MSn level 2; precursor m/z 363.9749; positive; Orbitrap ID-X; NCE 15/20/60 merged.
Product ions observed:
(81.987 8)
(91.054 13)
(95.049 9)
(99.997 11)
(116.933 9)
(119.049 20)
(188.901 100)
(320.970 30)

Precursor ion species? [M+H]+
Uncharged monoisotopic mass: 362.9677
What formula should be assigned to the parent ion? C14H11BrN3O2S+
Annotate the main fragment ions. 188.901 C5H2BrOS+; 91.054 C7H7+; 81.987 C4H2S+
Which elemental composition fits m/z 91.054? C7H7+
Going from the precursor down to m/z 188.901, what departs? C9H9N3O
Molecular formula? C14H10BrN3O2S
Note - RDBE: 11
Groups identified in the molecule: amide; benzene ring; thiophene; aryl bromide
SMILES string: Cc1ccc(-c2nnc(NC(=O)c3ccc(Br)s3)o2)cc1
Can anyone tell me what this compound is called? KKL-10
